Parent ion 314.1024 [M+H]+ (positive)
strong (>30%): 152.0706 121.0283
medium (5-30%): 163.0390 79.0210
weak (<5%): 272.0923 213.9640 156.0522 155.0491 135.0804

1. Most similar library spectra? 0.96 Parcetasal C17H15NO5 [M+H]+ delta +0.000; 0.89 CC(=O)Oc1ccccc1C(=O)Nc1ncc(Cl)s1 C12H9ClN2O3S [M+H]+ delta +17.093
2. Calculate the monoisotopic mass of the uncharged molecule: 313.0950
3. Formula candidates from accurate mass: C17H15NO5 (+0.3 ppm), C9H17ClFN5O4 (-0.6 ppm), C10H21ClN3O4P (-2.2 ppm), C9H19N3O7S (+2.4 ppm), C18H11N5O (-3.9 ppm); 23 CHNOPSFCl formulas within 5 ppm
4. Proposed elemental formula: C17H15NO5
5. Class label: Phenylpropanoids and polyketides > Depsides and depsidones
6. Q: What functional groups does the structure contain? ester; amide; benzene ring
7. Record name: Benorilate
8. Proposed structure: c1cccc(OC(C)=O)c1C(=O)Oc1ccc(NC(C)=O)cc1
9. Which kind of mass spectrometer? Orbitrap ID-X
10. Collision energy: NCE 20
